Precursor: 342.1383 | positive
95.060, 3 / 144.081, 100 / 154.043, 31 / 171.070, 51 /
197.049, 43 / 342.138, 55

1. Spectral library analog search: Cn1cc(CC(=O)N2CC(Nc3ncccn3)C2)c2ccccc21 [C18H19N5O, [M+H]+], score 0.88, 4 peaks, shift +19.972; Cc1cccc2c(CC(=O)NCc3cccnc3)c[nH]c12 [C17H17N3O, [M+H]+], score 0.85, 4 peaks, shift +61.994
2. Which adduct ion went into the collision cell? [M+H]+
3. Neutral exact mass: 341.1310
4. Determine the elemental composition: C17H19N5OS
5. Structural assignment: Cc1nnc(N2CC(NC(=O)Cc3cn(C)c4ccccc34)C2)s1
6. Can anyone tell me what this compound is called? N-[1-(5-methyl-1,3,4-thiadiazol-2-yl)azetidin-3-yl]-2-(1-methyl-1H-indol-3-yl)acetamide
7. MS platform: Orbitrap ID-X
8. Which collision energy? 30% (normalized)
